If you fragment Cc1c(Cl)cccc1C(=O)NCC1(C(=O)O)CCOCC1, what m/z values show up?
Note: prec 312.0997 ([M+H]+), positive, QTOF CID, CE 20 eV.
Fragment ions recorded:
- S, above 30% of base peak: 153.011 [C8H6ClO+]	294.090 [C15H17ClNO3+]	266.095 [C14H17ClNO2+]
- M, 5-30%: 236.084 [C13H15ClNO+]	97.066 [C6H9O+]
- W, below 5%: 312.101 [C15H19ClNO4+]	125.016 [C7H6Cl+]	170.037 [C8H9ClNO+]
CCS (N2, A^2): 171.0
